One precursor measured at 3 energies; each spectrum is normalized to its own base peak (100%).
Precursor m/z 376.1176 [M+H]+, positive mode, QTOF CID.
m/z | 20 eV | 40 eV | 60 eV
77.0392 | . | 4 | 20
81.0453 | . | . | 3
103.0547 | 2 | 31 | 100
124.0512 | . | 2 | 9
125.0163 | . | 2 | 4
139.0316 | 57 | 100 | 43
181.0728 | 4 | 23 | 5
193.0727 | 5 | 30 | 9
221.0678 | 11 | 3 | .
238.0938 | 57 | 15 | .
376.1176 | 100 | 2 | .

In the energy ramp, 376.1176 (C17H19ClN5O3+) starts as the base peak and 103.0547 (C8H7+) ends as it.
{"formula": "C17H18ClN5O3", "name": "N-[1-(2-chlorophenyl)ethyl]-2-(1,3-dimethyl-2,6-dioxo-2,3,6,7-tetrahydro-1H-purin-7-yl)acetamide", "smiles": "O=c1n(C)c(=O)c2c(ncn2CC(=O)NC(C)c2ccccc2Cl)n1C"}
